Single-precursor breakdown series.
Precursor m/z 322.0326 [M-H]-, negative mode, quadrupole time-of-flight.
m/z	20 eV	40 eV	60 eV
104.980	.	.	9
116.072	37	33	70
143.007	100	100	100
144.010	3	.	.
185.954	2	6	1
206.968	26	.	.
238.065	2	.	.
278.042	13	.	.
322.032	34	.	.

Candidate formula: C12H15ClFNO4S. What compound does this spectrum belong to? 2-[N-propyl(2-chloro-6-fluorophenyl)methanesulfonamido]acetic acid. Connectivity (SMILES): CCCN(CC(=O)O)S(=O)(=O)Cc1c(F)cccc1Cl.
